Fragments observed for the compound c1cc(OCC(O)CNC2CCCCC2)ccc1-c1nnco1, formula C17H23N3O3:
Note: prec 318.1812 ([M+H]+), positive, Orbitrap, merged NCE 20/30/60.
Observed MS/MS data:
55.054 <30>; 56.049 <11>; 74.060 <12>; 83.085 <9>; 121.028 <15>; 147.044 <7>; 159.044 <8>; 163.050 <29>; 179.058 <3>; 189.066 <9>; 201.066 <9>; 218.093 <3>; 236.103 <48>; 318.181 <100>
